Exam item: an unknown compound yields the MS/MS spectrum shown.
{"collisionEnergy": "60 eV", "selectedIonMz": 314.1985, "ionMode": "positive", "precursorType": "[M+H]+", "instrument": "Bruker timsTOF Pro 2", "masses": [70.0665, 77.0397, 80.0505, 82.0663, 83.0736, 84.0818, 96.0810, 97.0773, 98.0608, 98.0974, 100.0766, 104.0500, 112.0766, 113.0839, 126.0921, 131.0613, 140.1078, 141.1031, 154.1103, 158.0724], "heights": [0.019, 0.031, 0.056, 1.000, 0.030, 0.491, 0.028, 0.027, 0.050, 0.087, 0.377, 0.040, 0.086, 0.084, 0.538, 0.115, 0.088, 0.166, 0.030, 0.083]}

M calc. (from [M+H]+): 314.1985 - 1.0073 = 313.1912 Da
Searched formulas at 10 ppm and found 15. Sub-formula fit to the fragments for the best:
C14H24FN5O2 -0.6 ppm, 100%
C15H28N3O2P -2.2 ppm, 100%
C16H28ClN3O -2.8 ppm, 95%
C17H23N5O +3.1 ppm, 100%
Parsimony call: C17H23N5O (+3.1 ppm, RDBE 9) beats C14H24FN5O2, which covers the fragments equally but needs more heteroatom kinds.
Here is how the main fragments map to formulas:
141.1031 C7H13N2O+, loss of C10H11N3
126.0921 C7H12NO+, loss of C10H12N4
100.0766 C5H10NO+, loss of C12H14N4; methylene-morpholinium
84.0818 C5H10N+, loss of C12H14N4O
82.0663 C5H8N+, loss of C12H16N4O
Parts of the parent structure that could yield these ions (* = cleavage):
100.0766 *C(*)N1CCOCC1
84.0818 *CN1CCC(*)C1
82.0663 *CN1CCC(*)C1
So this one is 4-{1-[(1-phenyl-1H-1,2,4-triazol-5-yl)methyl]pyrrolidin-3-yl}morpholine, C17H23N5O, with SMILES N1(Cc2ncnn2-c2ccccc2)CCC(N2CCOCC2)C1.
